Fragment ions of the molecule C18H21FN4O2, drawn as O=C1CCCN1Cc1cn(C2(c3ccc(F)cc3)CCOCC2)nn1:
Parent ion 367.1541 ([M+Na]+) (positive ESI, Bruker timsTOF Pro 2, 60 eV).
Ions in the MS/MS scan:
m/z	I
109.0457	100
121.0454	62
149.0775	34
123.0610	20
146.0525	19
103.0532	11
129.0704	10
97.0422	8
146.0564	7
135.0613	7
189.0798	6
83.0298	6
115.0562	6
147.0626	4
159.0675	4
103.0576	4
184.0364	4
101.0387	4
129.0771	4
152.0618	4
